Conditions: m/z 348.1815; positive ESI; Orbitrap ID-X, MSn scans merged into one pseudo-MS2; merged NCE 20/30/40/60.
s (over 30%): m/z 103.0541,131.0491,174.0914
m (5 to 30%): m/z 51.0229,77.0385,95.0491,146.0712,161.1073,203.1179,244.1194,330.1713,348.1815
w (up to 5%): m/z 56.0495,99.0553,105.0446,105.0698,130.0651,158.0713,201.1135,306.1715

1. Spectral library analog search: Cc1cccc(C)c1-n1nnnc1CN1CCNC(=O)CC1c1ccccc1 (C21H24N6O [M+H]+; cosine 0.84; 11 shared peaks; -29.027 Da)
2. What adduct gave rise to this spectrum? [M+H]+
3. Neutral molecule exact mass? 347.1746
4. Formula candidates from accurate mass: C20H29NS2 (+0.2 ppm), C12H25N7O3S (+0.8 ppm), C20H21N5O (-1.1 ppm), C19H25NO5 (+2.7 ppm); 19 CHNOPSFCl formulas within 5 ppm
5. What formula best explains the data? C20H21N5O
6. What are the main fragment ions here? 330.1713 C20H20N5+, 203.1179 C12H15N2O+, 174.0914 C11H12NO+, 161.1073 C10H13N2+, 146.0712 C8H8N3+, 131.0491 C9H7O+, 103.0541 C8H7+, 77.0385 C6H5+
7. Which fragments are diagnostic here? 77.0385 = phenyl
8. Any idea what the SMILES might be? O=C1CC(c2ccccc2)N(Cc2ncnn2-c2ccccc2)CCN1
